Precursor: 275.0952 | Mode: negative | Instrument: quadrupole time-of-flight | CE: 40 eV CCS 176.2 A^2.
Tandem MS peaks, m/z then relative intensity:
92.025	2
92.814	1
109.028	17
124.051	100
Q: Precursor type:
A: [M-H]-
Q: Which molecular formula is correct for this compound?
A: C13H13FN4O2
Q: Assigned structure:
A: COc1nccc(NC(=O)NCc2cccc(F)c2)n1
Q: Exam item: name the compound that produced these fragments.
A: 1-[(3-fluorophenyl)methyl]-3-(2-methoxypyrimidin-4-yl)urea
